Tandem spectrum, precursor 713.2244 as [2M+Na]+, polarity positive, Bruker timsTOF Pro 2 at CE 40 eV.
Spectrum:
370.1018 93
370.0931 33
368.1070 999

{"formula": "C14H23N3O3S2"}
